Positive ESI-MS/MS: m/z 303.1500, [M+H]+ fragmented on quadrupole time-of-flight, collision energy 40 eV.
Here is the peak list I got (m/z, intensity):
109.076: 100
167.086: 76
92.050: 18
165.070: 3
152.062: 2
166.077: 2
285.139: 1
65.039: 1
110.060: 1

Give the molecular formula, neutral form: C20H18N2O. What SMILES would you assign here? C(C(=O)Nc1cc(C)ccn1)c1ccc(-c2ccccc2)cc1.
